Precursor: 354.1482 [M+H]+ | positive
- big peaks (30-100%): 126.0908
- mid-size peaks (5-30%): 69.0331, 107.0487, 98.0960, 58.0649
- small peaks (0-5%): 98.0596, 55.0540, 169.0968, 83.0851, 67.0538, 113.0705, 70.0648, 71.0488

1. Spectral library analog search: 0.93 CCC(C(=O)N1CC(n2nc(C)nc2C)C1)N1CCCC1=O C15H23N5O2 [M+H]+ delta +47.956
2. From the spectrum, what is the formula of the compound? C16H23N3O4S
3. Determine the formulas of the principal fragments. 126.0908 C7H12NO+; 107.0487 C7H7O+; 69.0331 C4H5O+
4. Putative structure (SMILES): c1(CNC(=O)NC(C)CN2CCCC2=O)ccc(S(C)(=O)=O)cc1
5. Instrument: Orbitrap ID-X
6. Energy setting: NCE 60%
